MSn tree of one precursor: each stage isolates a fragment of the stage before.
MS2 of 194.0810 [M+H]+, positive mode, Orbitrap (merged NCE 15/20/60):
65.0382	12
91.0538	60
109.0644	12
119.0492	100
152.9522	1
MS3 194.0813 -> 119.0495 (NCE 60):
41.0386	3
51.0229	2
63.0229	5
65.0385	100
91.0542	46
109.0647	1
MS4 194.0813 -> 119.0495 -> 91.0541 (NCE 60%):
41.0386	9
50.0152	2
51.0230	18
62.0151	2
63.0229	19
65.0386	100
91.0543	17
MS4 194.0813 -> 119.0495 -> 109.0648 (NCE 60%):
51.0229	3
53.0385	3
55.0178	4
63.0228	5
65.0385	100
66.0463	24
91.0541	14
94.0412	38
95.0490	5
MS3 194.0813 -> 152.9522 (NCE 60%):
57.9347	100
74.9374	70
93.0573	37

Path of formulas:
C10H12NO3+ -(C2H5NO2)-> C8H7O+ -(CO)-> C7H7+
FORMULA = C10H11NO3
CLASS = Carboxylic acids and derivatives
SMILES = Cc1ccc(C(=O)NCC(=O)O)cc1
NAME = 4-Methylhippuric acid
